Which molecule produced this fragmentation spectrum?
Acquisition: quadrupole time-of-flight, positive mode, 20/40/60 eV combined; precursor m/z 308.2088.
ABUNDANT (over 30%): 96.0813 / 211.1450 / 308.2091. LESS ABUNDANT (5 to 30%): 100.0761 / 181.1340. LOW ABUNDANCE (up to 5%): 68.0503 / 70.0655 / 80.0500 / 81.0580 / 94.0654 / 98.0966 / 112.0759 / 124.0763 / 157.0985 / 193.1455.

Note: [M+H]+ assumed; M = 308.2088 - 1.0073 = 307.2015 Da.
We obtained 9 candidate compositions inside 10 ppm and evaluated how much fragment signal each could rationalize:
C12H26FN5O3 -1.4 ppm, 93%
C15H25N5O2 +2.3 ppm, 100%
C13H30N3O3P -3.1 ppm, 93%
C10H26ClN9 +5.1 ppm, 91%
Of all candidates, C15H25N5O2 explains the product ions best (+2.3 ppm, RDBE 6).
My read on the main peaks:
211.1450 C11H19N2O2+, loss of C4H7N3
181.1340 C10H17N2O+, loss of C5H9N3O
100.0761 C5H10NO+, loss of C10H16N4O; methylene-morpholinium
96.0813 C6H10N+, loss of C9H16N4O2
Best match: 2-[3-(3,5-dimethyl-1H-1,2,4-triazol-1-yl)piperidin-1-yl]-1-(morpholin-4-yl)ethan-1-one (C15H25N5O2), SMILES Cc1nc(C)n(C2CCCN(CC(=O)N3CCOCC3)C2)n1
